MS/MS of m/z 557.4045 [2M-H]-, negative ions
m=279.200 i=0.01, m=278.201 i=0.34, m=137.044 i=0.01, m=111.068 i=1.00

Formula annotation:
C14H25N5O
Fragmentation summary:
278.201 C14H24N5O-; 111.068 C4H7N4-
Write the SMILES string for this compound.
CC(CCC1CCCC1)NC(=O)NC(C)c1nc[nH]n1
Which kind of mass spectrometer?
Bruker timsTOF Pro 2
Energy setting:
40 eV
CCS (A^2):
239.2
